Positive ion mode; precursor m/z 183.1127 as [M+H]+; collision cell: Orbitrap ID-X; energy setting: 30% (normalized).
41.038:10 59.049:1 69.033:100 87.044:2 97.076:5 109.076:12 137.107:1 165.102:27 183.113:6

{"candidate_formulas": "C9H14N2O2 (-0.6 ppm), C4H15ClN6 (+4.1 ppm)", "formula": "C9H14N2O2", "groups": "carboxylic acid; pyrazole", "smiles": "Cc1cc(C)n(CC(C)C(=O)O)n1"}
